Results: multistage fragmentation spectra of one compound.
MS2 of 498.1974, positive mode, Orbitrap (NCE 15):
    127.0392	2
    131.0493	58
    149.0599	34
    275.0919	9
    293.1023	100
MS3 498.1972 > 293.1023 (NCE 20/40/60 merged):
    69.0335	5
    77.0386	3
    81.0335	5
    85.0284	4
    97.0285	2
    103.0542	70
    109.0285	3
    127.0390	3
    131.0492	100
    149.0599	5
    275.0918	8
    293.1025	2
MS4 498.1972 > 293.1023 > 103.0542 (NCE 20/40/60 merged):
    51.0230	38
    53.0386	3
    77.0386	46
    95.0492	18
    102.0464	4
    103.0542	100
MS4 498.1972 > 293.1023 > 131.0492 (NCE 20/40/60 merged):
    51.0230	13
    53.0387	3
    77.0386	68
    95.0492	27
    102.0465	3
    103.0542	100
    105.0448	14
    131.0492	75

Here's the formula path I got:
C23H32NO11+ -(C8H15NO5)-> C15H17O6+ -(C7H10O6)-> C8H7+
C23H32NO11+ -(C8H15NO5)-> C15H17O6+ -(C6H10O5)-> C9H7O+
Question: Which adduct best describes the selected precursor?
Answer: [M+NH4]+
Question: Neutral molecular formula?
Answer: C23H28O11
Question: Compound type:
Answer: Lipids and lipid-like molecules > Fatty Acyls > Fatty acyl glycosides
Question: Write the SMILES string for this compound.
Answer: COC(=O)C1=CC(O)C(O)C(OC2OC(COC(=O)C=Cc3ccccc3)C(O)C(O)C2O)C1
